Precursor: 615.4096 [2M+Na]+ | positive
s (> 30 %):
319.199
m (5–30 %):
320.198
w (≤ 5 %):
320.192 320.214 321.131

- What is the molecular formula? C16H28N2O3
- MS2 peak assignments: 319.199 C16H28N2NaO3+
- Instrument: Bruker timsTOF Pro 2
- Collision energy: 20 eV
